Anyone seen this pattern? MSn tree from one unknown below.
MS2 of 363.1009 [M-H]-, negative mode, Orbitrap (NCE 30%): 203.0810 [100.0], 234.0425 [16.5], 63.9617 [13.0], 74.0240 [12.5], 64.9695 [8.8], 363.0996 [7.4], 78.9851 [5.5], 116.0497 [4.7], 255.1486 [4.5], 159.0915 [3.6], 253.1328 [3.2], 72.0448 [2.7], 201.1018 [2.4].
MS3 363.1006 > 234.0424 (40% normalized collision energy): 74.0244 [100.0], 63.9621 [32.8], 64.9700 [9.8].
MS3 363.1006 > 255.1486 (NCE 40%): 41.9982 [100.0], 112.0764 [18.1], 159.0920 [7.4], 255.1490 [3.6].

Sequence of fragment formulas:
C17H19N2O5S- -(CO4S)-> C16H19N2O-
- Anyone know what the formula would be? C17H20N2O5S
- Propose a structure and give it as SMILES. O=C(CC1CCS(=O)(=O)C1)NC(Cc1c[nH]c2ccccc12)C(=O)O
